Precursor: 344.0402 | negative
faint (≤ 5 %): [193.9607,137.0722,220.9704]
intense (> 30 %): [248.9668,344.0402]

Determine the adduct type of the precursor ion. [M-H]-
So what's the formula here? C16H16BrN3O
Annotated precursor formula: C16H15BrN3O-
Annotated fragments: 248.9668 C10H6BrN2O-
Candidate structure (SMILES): N#CC1(C(=O)NCc2cc3cc(Br)ccc3[nH]2)CCCC1
Instrument: Bruker timsTOF Pro 2
Energy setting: stepped 20/40/60 eV
CCS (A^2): 176.4
